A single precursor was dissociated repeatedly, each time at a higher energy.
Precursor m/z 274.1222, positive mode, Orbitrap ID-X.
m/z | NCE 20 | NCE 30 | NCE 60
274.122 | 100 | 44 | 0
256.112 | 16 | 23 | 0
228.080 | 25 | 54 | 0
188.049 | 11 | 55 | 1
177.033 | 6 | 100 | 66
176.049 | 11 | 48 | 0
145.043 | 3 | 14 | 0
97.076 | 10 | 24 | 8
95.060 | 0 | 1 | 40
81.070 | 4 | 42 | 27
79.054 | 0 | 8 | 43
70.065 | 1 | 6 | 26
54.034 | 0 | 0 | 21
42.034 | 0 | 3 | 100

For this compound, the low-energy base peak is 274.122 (C11H20N3O3S+) and the high-energy base peak is 42.034 (C2H4N+).
- Adduct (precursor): [M+H]+
- Which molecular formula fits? C11H19N3O3S
- Canonical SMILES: Cc1nc(S(=O)(=O)N2CCCC2CCO)cn1C
